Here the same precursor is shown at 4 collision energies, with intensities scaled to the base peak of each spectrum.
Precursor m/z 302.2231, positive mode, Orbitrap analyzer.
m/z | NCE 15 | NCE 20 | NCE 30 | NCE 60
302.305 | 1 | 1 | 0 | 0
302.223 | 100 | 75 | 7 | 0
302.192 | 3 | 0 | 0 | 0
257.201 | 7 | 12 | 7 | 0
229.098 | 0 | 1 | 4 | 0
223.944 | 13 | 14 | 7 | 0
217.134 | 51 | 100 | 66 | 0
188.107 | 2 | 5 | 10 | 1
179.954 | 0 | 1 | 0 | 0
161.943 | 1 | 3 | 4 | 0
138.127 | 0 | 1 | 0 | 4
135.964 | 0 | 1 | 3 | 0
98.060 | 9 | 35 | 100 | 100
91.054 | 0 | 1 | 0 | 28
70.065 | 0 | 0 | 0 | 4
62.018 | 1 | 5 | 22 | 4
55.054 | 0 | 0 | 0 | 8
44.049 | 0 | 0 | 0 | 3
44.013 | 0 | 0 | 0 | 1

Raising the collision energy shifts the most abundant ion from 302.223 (C18H28N3O+) to 98.060 (C5H8NO+).
Ionization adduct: [M+H]+
Exercise: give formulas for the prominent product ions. 257.201 C17H25N2+; 217.134 C13H17N2O+; 98.060 C5H8NO+; 91.054 C7H7+
Based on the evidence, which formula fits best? C18H27N3O
Translate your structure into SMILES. NC(=O)C1(N2CCCCC2)CCN(Cc2ccccc2)CC1
